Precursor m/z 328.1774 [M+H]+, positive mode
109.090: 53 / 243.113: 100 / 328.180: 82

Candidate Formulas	C17H21N5O2 (+1.8 ppm), C14H25N5O2S (-8.5 ppm), C11H26ClN5O4 (+8.5 ppm), C15H20F3N5 (+9.3 ppm); 30 CHNOPSFCl formulas within 10 ppm
Formula	C17H21N5O2
Fragments	243.113 C14H15N2O2+; 109.090 C7H11N+
Smiles	COC1CN(CCOc2ccc(C#N)cc2)CC1c1cn(C)nn1
Instrument	Bruker timsTOF Pro 2
Collision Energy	20 eV
Ccs	188.4
